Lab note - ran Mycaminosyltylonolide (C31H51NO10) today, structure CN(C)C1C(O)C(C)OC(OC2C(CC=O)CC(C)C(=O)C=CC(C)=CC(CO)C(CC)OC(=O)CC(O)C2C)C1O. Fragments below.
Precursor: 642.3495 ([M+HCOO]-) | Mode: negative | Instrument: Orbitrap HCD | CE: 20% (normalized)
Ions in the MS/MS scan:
pic 59.013 intensité 75 = C2H3O2-; pic 116.071 intensité 33 = C5H10NO2-; pic 125.060 intensité 36 = C7H9O2-; pic 269.154 intensité 75; pic 287.164 intensité 35; pic 297.185 intensité 100; pic 315.196 intensité 34 = C20H27O3-; pic 566.333 intensité 45 = C30H48NO9-
